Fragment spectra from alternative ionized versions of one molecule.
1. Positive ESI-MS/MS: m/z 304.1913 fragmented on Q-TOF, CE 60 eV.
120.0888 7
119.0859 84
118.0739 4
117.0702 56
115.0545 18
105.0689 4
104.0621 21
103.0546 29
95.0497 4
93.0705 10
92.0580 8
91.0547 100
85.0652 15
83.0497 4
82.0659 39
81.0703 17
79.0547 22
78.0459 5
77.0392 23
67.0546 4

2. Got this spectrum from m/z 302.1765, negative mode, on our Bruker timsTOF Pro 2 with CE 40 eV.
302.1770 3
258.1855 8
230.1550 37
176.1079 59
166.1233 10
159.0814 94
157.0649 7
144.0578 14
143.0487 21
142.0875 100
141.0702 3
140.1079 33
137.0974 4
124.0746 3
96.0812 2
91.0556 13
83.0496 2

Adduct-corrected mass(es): 303.1840 from 304.1913 as [M+H]+; 303.1838 from 302.1765 as [M-H]-.
FORMULA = C18H25NO3
FRAGMENTS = from the [M-H]- precursor, 230.1550 C15H20NO-, 176.1079 C11H14NO-, 159.0814 C11H11O-, 142.0875 C7H12NO2-, 140.1079 C8H14NO-
SMILES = C(C(=O)O)C1CCN(C(=O)CC(C)c2ccccc2C)CC1
